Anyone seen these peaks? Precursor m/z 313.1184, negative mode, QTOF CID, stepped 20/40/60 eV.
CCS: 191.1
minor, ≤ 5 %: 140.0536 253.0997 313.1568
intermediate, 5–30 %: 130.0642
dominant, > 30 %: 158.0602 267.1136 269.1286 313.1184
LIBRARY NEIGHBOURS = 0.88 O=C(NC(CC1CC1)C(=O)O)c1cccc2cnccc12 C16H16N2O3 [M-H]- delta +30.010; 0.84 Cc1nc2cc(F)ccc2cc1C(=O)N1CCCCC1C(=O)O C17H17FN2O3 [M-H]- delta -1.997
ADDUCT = [M-H]-
NEUTRAL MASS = 314.1267
FORMULA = C17H18N2O4
GROUPS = carboxylic acid; amide; pyridine; piperidine; furan
NAME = 1-[6-(furan-2-yl)-2-methylpyridine-3-carbonyl]piperidine-2-carboxylic acid
SMILES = Cc1nc(-c2ccco2)ccc1C(=O)N1CCCCC1C(=O)O
